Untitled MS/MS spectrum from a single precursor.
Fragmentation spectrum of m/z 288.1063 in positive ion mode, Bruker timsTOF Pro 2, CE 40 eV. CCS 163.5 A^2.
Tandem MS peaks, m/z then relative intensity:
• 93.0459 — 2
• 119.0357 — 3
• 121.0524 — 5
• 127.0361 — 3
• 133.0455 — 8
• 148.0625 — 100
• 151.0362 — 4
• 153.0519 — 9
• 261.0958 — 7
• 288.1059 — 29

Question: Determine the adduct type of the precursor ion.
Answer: [M+H]+
Question: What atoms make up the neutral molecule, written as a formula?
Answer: C14H11F2N5
Question: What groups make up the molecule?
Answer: aniline nitrogen; benzene ring; pyrazole; pyrimidine; aryl fluoride
Question: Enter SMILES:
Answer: Fc1ccc2c(c1F)CN(c1ncnc3[nH]ncc13)CC2
